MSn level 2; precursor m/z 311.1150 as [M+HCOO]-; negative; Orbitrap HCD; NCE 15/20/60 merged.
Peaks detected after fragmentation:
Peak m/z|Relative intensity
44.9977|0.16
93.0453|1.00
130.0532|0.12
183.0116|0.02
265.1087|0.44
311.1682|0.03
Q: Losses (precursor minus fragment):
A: CH2O2 (formic acid from the adduct) to 265.1087
Q: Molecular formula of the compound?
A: C15H14N4O
Q: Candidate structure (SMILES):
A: Cn1ccc2cc(NC(=O)Nc3cccnc3)ccc21
